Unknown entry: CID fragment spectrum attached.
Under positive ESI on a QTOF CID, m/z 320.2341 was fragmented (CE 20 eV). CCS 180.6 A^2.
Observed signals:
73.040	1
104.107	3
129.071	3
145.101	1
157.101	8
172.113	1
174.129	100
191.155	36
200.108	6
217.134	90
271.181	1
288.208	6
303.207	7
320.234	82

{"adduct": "[M+H]+", "neutral_mass": "319.2260", "precursor_ion": "C18H30N3O2+", "fragments": "303.207 C18H27N2O2+; 217.134 C13H17N2O+; 191.155 C12H19N2+; 174.129 C12H16N+; 157.101 C12H13+", "neutral_losses": "H3N (ammonia) to 303.207", "formula": "C18H29N3O2", "rdbe": "6", "groups": "methoxy, primary amine, urea, benzene ring, piperidine", "name": "4-(aminomethyl)-N-(1-methoxybutan-2-yl)-4-phenylpiperidine-1-carboxamide", "smiles": "N1(C(=O)NC(CC)COC)CCC(CN)(c2ccccc2)CC1"}
